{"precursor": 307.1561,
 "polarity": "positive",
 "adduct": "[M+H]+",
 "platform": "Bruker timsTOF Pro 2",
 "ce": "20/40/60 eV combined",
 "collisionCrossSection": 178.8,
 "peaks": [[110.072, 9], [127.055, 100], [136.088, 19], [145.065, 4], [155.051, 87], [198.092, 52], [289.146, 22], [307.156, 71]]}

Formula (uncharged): C18H18N4O
Name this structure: N-{2-[(6-methylpyridazin-3-yl)amino]ethyl}naphthalene-2-carboxamide
Report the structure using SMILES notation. C(CNC(=O)c1ccc2ccccc2c1)Nc1ccc(C)nn1
